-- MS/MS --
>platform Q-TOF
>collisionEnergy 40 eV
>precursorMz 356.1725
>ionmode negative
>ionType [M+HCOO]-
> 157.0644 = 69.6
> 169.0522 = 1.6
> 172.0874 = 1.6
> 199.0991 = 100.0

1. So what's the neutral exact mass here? 311.1746
2. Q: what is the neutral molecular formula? C17H21N5O
3. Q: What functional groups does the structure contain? urea, benzene ring
4. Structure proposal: C1CN(C(=O)NCC2CCC2)Cc2nnc(-c3ccccc3)n21
